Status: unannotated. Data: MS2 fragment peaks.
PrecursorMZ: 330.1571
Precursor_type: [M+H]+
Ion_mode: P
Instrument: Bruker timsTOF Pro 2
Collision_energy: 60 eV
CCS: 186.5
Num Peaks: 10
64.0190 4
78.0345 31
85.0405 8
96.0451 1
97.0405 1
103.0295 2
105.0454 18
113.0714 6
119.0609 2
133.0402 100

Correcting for [M+H]+, the parent compound comes out at 330.1571 - 1.0073 = 329.1498 Da.
Mass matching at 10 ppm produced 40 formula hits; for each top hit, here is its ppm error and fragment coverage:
C13H20FN5O4 -0.3 ppm, 100%
C16H19N5O3 +3.1 ppm, 100%
C21H19N3O -9.1 ppm, 100%
Tied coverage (C16H19N5O3 / C21H19N3O). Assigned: C16H19N5O3 | +3.1 ppm | RDBE 10
Peak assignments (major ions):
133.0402 C7H5N2O+, loss of C9H15N3O2
113.0714 C5H9N2O+, loss of C11H11N3O2
105.0454 C6H5N2+, loss of C10H15N3O3
85.0405 C3H5N2O+, loss of C13H15N3O2
78.0345 C5H4N+, loss of C11H16N4O3
64.0190 C4H2N+, loss of C12H18N4O3
Match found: C16H19N5O3 / CCn1cc(OC2CN(C(=O)c3ccc(C#N)n3C)CC2O)cn1
Be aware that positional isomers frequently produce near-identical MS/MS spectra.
